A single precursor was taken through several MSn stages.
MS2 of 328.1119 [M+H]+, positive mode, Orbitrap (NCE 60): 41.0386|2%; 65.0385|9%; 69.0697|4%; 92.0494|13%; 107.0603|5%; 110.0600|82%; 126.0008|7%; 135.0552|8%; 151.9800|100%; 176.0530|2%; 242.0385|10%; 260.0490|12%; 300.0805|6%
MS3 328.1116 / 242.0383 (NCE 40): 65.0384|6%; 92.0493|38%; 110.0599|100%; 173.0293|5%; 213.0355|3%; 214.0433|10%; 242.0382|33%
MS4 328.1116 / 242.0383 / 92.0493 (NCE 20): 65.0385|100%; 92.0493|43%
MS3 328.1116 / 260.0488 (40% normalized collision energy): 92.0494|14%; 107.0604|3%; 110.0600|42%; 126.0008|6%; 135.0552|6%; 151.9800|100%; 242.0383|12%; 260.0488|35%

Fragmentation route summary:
C17H18N3O2S+, minus C5H10O gives C12H8N3OS+, minus C6H2N2OS gives C6H6N+
C17H18N3O2S+, minus C5H8 gives C12H10N3O2S+
Composition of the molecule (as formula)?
C17H17N3O2S
Tentative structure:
O=c1c2sccc2n(CC2CCC2)c(=O)n1Cc1ccccn1
